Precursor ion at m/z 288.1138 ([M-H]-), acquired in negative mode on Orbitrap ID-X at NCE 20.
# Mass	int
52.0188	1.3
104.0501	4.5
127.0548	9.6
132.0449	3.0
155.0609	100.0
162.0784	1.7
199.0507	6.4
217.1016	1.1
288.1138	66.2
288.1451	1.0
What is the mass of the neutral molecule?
289.1215
Molecular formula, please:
C18H15N3O
Resolved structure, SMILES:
O=C(NCc1ccccc1)c1cnnc(-c2ccccc2)c1
